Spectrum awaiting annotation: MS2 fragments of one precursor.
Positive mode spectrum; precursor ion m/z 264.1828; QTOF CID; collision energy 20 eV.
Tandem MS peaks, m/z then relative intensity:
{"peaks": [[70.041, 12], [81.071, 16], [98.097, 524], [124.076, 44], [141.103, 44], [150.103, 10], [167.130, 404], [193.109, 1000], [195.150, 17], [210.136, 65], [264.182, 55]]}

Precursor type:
[M+H]+
Chemical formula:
C13H21N5O
Proposed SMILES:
C=CC(C)NC(=O)N1CCC(Cn2cncn2)CC1
